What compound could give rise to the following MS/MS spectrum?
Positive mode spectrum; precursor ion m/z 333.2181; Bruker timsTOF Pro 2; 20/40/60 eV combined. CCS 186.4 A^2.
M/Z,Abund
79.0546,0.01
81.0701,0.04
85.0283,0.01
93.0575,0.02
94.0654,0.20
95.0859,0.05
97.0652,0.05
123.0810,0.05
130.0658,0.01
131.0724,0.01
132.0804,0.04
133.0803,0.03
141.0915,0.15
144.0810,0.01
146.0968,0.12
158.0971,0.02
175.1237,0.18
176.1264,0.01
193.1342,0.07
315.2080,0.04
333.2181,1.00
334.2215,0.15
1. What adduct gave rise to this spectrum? [M+H]+
2. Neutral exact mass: 332.2100
3. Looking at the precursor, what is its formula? C19H29N2O3+
4. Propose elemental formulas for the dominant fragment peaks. 193.1342 C11H17N2O+, 175.1237 C11H15N2+, 146.0968 C10H12N+, 141.0915 C8H13O2+, 94.0654 C6H8N+
5. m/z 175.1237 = C11H15N2+
6. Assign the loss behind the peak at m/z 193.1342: C8H12O2
7. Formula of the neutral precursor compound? C19H28N2O3
8. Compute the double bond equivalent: 7
9. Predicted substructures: amide, alcohol, pyridine, piperidine
10. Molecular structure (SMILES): c1cc(CC2(O)CCN(C(=O)CCC3CCCCO3)CC2)ccn1
